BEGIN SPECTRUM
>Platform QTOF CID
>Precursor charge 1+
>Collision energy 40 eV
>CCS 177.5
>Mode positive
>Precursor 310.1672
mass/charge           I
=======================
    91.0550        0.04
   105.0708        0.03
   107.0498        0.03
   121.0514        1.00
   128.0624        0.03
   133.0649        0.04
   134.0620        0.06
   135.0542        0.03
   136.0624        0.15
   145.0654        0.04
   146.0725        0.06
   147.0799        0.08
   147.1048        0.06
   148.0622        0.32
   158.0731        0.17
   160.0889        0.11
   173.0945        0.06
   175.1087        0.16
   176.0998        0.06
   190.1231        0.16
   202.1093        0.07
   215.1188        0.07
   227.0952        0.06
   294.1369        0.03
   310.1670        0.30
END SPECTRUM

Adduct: [M+H]+
Candidate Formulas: C9H21ClFN9 (+2.2 ppm), C17H19N5O (+3.1 ppm), C13H27NO5S (-3.5 ppm), C12H19F4N5 (+7.3 ppm), C16H23NO5 (+7.4 ppm); 20 CHNOPSFCl formulas within 10 ppm
Formula: C17H19N5O
Precursor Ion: C17H20N5O+
Fragments: 190.1231 C12H16NO+, 148.0622 C6H6N5+, 121.0514 C5H5N4+
Groups: methoxy, benzene ring, pyrrolidine
Smiles: COc1cccc(C2CC(C)CN2c2ccc3nncn3n2)c1
